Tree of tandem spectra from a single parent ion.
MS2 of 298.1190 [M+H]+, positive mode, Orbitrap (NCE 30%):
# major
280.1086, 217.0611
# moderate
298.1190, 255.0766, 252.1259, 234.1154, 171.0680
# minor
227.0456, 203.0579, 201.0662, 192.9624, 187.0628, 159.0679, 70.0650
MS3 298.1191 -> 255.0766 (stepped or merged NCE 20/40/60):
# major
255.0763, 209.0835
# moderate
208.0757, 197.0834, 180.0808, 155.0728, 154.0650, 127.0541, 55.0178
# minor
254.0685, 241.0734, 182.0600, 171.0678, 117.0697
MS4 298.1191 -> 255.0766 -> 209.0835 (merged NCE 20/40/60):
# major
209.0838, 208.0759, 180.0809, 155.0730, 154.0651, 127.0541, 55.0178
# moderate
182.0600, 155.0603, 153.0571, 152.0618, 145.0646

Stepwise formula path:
C16H16N3O3+ -(C2H5N)-> C14H11N2O3+ -(NO2)-> C14H11NO+
formula	C16H15N3O3
smiles	CN(C)C=CC(=O)c1ccnc(-c2ccc([N+](=O)[O-])cc2)c1
